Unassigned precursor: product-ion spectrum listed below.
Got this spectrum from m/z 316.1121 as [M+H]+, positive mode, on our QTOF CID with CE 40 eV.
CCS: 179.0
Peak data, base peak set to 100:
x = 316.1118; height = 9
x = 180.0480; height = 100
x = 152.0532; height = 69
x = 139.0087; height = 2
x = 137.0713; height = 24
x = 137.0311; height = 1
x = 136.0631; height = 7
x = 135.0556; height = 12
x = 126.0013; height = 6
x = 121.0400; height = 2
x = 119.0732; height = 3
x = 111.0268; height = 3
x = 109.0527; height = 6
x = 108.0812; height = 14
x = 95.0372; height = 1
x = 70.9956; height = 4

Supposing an [M+H]+ ion, M works out to 316.1121 - 1.0073 = 315.1048 Da.
48 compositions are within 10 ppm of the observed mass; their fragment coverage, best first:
C13H18FN3O3S -1.5 ppm, 100%
C9H14FN9OS +7.0 ppm, 100%
C16H17N3O2S +2.1 ppm, 99%
Tied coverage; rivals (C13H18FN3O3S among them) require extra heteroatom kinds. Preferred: C16H17N3O2S, +2.1 ppm, RDBE 10.
Explained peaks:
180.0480 C9H10NOS+, loss of C7H8N2O
152.0532 C8H10NS+, loss of C8H8N2O2
137.0713 C7H9N2O+, loss of C9H9NOS
136.0631 C7H8N2O+, loss of C9H10NOS
135.0556 C7H7N2O+, loss of C9H11NOS
126.0013 C5H4NOS+, loss of C11H14N2O
109.0527 C6H7NO+, loss of C10H11N2OS
Here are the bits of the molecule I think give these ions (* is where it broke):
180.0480 *C(=O)c1sc(CC2CC2)nc1C
152.0532 *c1sc(CC2CC2)nc1C
137.0713 *N1CCOc2ccncc21
136.0631 *N1CCOc2ccncc21
ID: Cc1nc(CC2CC2)sc1C(=O)N1CCOc2ccncc21  FORMULA: C16H17N3O2S
